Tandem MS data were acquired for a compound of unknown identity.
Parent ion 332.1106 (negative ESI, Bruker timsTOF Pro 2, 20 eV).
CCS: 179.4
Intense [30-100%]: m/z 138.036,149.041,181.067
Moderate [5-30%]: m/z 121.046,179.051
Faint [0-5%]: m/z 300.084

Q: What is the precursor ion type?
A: [M-H]-
Q: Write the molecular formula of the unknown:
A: C18H17F2NO3
Q: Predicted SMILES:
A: COC(=O)C(CNC(=O)c1ccc(F)cc1)Cc1ccc(F)cc1
